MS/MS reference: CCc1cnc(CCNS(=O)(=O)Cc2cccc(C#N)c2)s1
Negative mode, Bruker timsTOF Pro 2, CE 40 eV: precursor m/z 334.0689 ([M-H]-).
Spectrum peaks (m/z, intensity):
**Big peaks [> 30 %]** 78.973 [HNO2S-] / 116.051 [C8H6N-] / 124.022 [C6H6NS-] / 126.039 [C6H8NS-] / 195.023 [C8H7N2O2S-]
**Mid-size peaks [5–30 %]** 63.962 [O2S-] / 64.970 [HO2S-] / 91.981 [CH2NO2S-] / 102.034 [C7H4N-] / 110.007 [C5H4NS-] / 111.015 [C5H5NS-]
**Small peaks [≤ 5 %]** 102.037 / 131.062 / 180.011 [C8H6NO2S-]
